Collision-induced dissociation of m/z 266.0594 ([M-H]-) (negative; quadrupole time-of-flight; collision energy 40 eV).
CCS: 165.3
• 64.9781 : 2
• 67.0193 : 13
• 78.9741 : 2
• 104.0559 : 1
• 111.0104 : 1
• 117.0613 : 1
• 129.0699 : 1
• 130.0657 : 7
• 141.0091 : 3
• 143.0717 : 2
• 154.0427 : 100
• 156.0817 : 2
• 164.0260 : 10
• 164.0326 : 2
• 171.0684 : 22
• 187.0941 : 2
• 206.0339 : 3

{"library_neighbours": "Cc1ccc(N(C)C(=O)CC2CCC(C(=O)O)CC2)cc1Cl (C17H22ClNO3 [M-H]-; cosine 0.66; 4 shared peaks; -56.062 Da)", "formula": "C13H14ClNO3", "smiles": "Cc1ccc(N(C)C(=O)C2CC2C(=O)O)cc1Cl"}
